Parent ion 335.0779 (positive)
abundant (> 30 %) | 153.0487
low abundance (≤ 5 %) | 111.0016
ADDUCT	[M+H]+
FORMULA	C15H12F2N4OS
FRAGMENTS	111.0016 C4H3N2S+
SMILES	Fc1ccc(-c2noc(C3CCCN3c3nccs3)n2)cc1F
INSTRUMENT	Bruker timsTOF Pro 2
COLLISION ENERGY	40 eV
CCS	173.4
